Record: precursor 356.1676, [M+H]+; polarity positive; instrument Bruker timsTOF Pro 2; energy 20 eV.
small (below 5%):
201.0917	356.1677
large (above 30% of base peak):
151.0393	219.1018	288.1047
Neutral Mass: 355.1595
Formula: C18H23F2NO4
Rdbe: 7
Smiles: COc1ccc(C(=O)N2CCOCC(F)(F)C2)c(OC2CCCC2)c1
Name: 4-[2-(cyclopentyloxy)-4-methoxybenzoyl]-6,6-difluoro-1,4-oxazepane
